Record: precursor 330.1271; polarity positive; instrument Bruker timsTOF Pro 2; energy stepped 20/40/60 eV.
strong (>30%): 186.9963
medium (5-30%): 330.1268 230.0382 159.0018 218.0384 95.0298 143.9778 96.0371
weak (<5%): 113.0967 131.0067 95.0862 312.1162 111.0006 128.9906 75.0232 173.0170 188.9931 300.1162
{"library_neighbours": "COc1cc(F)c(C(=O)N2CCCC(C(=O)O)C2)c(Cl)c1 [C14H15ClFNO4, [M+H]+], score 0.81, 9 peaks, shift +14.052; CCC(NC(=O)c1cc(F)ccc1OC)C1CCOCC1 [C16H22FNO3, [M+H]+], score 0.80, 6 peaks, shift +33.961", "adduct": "[M+H]+", "formula": "C16H21ClFNO3", "fragments": "230.0382 C10H10ClFNO2+, 186.9963 C8H5ClFO2+, 159.0018 C7H5ClFO+", "smiles": "C1CC(CCN(C)C(=O)c2cc(OC)cc(Cl)c2F)CCO1", "name": "3-chloro-2-fluoro-5-methoxy-N-methyl-N-[2-(oxan-4-yl)ethyl]benzamide"}
